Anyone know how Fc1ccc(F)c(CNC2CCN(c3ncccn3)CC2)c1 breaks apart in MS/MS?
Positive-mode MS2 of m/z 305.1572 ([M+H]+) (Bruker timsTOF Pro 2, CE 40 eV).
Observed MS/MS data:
major (30-100%): 108.056 / 134.071 / 162.103. moderate (5-30%): 79.029. minor (0-5%): 106.040 / 147.080 / 160.087 / 96.056 / 81.045 / 127.036 / 120.056 / 133.063.
CCS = 169.3
